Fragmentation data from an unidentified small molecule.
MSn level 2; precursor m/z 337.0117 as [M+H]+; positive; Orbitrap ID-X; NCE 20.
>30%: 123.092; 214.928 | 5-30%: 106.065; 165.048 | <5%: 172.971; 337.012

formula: C13H13BrN4S
smiles: SC(=NCCc1ccccn1)Nc1ccc(Br)cn1
